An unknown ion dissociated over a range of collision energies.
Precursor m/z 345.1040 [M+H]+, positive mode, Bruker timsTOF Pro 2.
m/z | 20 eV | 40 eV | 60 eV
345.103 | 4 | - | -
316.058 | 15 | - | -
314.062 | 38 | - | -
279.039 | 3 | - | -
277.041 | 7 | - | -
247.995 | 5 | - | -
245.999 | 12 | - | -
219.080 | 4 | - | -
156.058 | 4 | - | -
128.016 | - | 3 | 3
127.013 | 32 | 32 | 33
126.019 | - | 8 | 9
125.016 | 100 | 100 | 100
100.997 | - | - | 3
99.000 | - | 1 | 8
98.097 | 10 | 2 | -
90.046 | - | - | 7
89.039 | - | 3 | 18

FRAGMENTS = 314.062 C14H17ClNO3S+; 245.999 C9H9ClNO3S+; 125.016 C7H6Cl+; 98.097 C6H12N+; 89.039 C7H5+
FORMULA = C15H21ClN2O3S
SMILES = c1ccc(CN(C(=O)CS(=O)(=O)NC)C2CCCC2)c(Cl)c1
